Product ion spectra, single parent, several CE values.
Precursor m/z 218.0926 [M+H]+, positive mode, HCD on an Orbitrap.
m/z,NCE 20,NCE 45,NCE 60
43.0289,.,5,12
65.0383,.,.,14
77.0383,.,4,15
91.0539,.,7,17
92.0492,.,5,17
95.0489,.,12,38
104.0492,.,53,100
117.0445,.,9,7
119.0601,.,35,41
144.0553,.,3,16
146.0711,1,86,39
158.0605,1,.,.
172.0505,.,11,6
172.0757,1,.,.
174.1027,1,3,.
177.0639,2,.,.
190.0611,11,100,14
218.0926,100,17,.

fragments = 190.0611 C9H8N3O2+; 172.0505 C9H6N3O+; 146.0711 C8H8N3+; 144.0553 C8H6N3+; 95.0489 C6H7O+; 77.0383 C6H5+
formula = C11H11N3O2
smiles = CCn1cnnc1-c1ccc(C(=O)O)cc1
name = 4-(4-ethyl-4H-1,2,4-triazol-3-yl)benzoic acid
